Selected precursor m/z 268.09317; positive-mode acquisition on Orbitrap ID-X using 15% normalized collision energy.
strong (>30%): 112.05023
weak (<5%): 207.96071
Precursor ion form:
[M+H]+
Which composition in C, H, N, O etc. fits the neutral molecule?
C11H13N3O5
Compound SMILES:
C(O)C1OC(n2ccc(N)nc2=O)C(O)C1(O)C#C
Name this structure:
ethynylcytidine
